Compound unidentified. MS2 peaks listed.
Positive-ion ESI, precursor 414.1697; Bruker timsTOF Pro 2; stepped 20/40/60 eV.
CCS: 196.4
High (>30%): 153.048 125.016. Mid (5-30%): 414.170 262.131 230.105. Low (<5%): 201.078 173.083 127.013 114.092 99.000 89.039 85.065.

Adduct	[M+H]+
Neutral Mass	413.1619
Precursor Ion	C21H25ClN5O2+
Fragments	262.131 C12H16N5O2+; 153.048 C9H10Cl+; 125.016 C7H6Cl+
Formula	C21H24ClN5O2
Rdbe	12
Smiles	CCC(c1ccc(Cl)cc1)N1CCC(OC)(c2nc(-c3cnccn3)no2)CC1
